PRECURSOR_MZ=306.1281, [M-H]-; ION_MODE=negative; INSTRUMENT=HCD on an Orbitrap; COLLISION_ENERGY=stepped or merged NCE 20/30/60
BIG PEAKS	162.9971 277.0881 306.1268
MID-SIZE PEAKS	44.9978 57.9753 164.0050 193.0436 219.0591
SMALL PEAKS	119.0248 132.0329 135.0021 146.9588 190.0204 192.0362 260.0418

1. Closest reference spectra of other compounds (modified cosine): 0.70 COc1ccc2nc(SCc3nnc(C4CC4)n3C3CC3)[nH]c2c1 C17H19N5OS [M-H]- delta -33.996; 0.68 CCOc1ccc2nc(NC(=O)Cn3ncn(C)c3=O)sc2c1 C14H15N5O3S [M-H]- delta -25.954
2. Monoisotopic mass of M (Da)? 307.1354
3. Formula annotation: C15H21N3O2S
4. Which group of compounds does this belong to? Benzimidazoles
5. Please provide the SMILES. CCOc1ccc2nc(SCCN3CCOCC3)[nH]c2c1
6. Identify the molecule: Fabomotizole
